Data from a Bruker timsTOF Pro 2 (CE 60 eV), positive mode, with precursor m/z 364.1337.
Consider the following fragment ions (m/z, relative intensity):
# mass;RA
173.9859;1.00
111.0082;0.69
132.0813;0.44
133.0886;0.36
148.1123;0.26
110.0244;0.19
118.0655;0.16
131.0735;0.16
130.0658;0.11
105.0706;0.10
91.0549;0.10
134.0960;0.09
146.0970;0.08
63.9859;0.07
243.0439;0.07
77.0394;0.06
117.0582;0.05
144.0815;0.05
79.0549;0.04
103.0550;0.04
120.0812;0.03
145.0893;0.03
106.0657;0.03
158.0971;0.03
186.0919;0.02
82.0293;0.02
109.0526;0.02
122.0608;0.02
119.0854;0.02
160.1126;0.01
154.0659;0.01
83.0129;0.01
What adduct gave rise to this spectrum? [M+H]+. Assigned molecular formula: C17H21N3O4S. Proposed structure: Cc1cccc(N2CCN(C(=O)c3ccc(S(N)(=O)=O)o3)CC2)c1C. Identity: 5-[4-(2,3-dimethylphenyl)piperazine-1-carbonyl]furan-2-sulfonamide.
